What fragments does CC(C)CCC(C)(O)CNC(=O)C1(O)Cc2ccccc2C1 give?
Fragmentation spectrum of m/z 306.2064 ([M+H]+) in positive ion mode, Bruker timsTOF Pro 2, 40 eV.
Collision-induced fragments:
69.0699 583 C5H9+
91.0554 120 C7H7+
98.0601 150 C5H8NO+
109.1019 182 C8H13+
111.1169 141 C8H15+
115.0550 188 C9H7+
117.0706 999 C9H9+
128.1437 777 C8H18N+
133.0642 403 C9H9O+
143.0482 170 C10H7O+
